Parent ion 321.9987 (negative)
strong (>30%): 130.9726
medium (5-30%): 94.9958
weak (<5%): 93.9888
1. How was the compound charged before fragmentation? [M-H]-
2. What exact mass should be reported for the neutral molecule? 323.0053
3. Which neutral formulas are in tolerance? C7H15FNO6PS2 (-0.8 ppm), C11H14ClNO4S2 (+2.2 ppm), C14H8Cl2FN3O (+9.7 ppm), C8H10ClN5O5S (-9.7 ppm); 84 CHNOPSFCl formulas within 10 ppm
4. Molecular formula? C11H14ClNO4S2
5. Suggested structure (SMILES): Cc1cc(S(=O)(=O)N2CCC(C)C2C(=O)O)sc1Cl
6. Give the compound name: 1-[(5-chloro-4-methylthiophen-2-yl)sulfonyl]-3-methylpyrrolidine-2-carboxylic acid
7. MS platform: Bruker timsTOF Pro 2
8. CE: 60 eV
9. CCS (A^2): 230.9
